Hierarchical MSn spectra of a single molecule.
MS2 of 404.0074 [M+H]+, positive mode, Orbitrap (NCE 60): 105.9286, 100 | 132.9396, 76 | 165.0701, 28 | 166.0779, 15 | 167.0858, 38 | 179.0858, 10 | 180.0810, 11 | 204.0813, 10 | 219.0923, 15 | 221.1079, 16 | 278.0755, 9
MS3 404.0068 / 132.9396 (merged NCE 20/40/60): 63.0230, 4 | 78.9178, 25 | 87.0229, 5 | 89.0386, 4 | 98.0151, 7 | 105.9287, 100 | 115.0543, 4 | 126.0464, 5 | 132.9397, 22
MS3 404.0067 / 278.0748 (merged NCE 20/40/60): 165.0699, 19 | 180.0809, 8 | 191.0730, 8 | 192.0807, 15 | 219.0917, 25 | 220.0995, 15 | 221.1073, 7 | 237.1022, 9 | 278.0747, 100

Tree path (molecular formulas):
C17H15BrN3O2S+, minus CH3BrO2 gives C16H12N3S+
{"formula": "C17H14BrN3O2S", "name": "Lesinurad", "smiles": "O=C(O)CSc1nnc(Br)n1-c1ccc(C2CC2)c2ccccc12"}
